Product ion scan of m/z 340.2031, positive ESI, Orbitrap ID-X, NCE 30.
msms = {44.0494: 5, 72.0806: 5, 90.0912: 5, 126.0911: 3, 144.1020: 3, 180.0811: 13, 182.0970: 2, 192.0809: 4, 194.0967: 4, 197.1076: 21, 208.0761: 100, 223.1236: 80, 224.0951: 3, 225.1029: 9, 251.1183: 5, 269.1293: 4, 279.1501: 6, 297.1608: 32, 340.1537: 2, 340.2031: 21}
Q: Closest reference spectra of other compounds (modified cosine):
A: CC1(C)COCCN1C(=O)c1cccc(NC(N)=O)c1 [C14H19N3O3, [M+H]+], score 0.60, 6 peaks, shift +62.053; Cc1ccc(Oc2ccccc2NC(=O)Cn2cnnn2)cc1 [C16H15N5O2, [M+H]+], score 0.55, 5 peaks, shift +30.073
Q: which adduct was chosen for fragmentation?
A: [M+H]+
Q: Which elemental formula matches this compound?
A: C20H25N3O2
Q: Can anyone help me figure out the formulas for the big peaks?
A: 297.1608 C18H21N2O2+, 279.1501 C18H19N2O+, 225.1029 C14H13N2O+, 223.1236 C15H15N2+, 208.0761 C14H10NO+, 197.1076 C13H13N2+, 180.0811 C13H10N+, 72.0806 C4H10N+
Q: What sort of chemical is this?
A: Alkaloids and derivatives > Ergoline and derivatives > Lysergic acids and derivatives
Q: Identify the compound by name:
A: methylergonovine
Q: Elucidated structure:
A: CCC(CO)NC(=O)C1C=C2c3cccc4[nH]cc(c34)CC2N(C)C1
